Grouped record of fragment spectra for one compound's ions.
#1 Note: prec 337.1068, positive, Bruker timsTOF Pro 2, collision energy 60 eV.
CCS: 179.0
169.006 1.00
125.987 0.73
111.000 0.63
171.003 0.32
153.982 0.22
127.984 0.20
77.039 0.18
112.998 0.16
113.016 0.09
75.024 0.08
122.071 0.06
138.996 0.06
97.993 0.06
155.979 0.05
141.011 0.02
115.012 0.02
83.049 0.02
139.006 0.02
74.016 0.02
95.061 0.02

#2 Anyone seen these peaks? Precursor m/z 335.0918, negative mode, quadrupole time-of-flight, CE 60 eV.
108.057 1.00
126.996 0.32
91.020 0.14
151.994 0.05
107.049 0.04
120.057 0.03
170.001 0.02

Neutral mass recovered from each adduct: 336.0995 from 337.1068 as [M+H]+; 336.0991 from 335.0918 as [M-H]-.
1. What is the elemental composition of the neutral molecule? C15H17ClN4O3
2. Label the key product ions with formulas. from the [M+H]+ precursor, 169.006 C8H6ClO2+; 113.016 C6H6Cl+; 111.000 C6H4Cl+; 77.039 C6H5+; 75.024 C6H3+
3. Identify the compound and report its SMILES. COc1cc(Cl)ccc1C(=O)NCC1CCOC1c1ncn[nH]1
4. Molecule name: 4-chloro-2-methoxy-N-{[(2S,3S)-2-(1H-1,2,4-triazol-5-yl)oxolan-3-yl]methyl}benzamide
